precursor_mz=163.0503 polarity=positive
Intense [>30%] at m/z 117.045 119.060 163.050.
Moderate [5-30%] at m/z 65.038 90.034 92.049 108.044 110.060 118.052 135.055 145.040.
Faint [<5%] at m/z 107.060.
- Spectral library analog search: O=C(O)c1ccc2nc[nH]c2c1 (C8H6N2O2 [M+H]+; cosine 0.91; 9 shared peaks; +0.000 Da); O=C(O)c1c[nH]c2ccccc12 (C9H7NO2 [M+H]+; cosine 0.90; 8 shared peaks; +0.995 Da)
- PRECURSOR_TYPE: [M+H]+
- Molecular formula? C8H6N2O2
- Determine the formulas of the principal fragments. 145.040 C8H5N2O+, 119.060 C7H7N2+, 117.045 C7H5N2+
- Deduced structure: O=C(O)c1c[nH]c2ncccc12
- Give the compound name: 1H-Pyrrolo[2,3-b]pyridine-3-carboxylic acid
- Instrument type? Orbitrap ID-X
- Which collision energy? 45% (normalized)
